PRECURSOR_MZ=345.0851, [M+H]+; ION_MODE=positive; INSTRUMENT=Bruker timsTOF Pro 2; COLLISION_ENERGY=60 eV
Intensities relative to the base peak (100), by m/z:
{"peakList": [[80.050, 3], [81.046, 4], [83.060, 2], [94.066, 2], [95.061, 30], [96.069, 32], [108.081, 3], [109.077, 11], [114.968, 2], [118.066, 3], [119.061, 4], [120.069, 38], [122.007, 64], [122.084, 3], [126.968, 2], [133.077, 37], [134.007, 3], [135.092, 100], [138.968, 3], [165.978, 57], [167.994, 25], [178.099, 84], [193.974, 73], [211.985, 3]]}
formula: C16H16N4OS2
smiles: Cc1cn2c(n1)CCC(NC(=O)c1csc(-c3ccsc3)n1)C2
name: N-{2-methyl-5H,6H,7H,8H-imidazo[1,2-a]pyridin-6-yl}-2-(thiophen-3-yl)-1,3-thiazole-4-carboxamide
